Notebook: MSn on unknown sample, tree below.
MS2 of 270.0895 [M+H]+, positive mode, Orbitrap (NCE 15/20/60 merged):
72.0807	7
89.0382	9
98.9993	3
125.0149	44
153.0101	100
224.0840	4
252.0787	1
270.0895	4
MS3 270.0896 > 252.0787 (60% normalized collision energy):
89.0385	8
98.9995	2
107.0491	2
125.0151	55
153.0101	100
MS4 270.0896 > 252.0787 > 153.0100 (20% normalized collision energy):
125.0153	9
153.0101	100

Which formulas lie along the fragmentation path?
C13H17ClNO3+ -(H2O)-> C13H15ClNO2+ -(C5H9NO)-> C8H6ClO+
- MolecularFormula: C13H16ClNO3
- Canonical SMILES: CCC(C(=O)O)N(C)C(=O)c1ccc(C)cc1Cl
